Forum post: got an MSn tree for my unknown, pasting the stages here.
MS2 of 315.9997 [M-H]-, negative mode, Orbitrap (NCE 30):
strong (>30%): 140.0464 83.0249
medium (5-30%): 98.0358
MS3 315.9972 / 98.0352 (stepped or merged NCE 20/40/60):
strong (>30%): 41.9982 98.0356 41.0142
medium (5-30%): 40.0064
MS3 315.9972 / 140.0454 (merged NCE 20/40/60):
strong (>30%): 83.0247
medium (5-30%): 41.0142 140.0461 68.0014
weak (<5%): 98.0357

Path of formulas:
C11H11ClN3O2S2-, minus C8H7ClOS2 gives C3H4N3O-
From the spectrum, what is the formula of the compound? C11H12ClN3O2S2
Identify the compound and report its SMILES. CC(=O)NC1=NN(C(C)=O)C(C)(c2ccc(Cl)s2)S1
